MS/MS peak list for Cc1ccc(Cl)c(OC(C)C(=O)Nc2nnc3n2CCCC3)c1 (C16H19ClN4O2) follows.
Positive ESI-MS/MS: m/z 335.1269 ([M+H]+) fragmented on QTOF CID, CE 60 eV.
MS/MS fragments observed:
165.1141:100 [C8H13N4+]  138.0907:45  137.0828:42 [C6H9N4+]  123.0671:33 [C5H7N4+]  124.0747:28  165.0780:11 [C7H9N4O+]  97.0515:8 [C3H5N4+]  125.0160:7 [C7H6Cl+]  95.0609:6  98.0593:6  111.0666:6 [C4H7N4+]  96.0683:4.
